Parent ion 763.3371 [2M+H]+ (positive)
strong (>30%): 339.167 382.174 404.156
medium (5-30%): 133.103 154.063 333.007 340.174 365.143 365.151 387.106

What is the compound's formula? C19H22F3N3O2
Degree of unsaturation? 9
Predicted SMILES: Cc1cc(C)c(CC(C(=O)Nc2cc(C(N)=O)n(C)c2)C(F)(F)F)c(C)c1
Chemical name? 1-methyl-4-{3,3,3-trifluoro-2-[(2,4,6-trimethylphenyl)methyl]propanamido}-1H-pyrrole-2-carboxamide
MS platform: Bruker timsTOF Pro 2
Collision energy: 40 eV
Collision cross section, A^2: 252.5
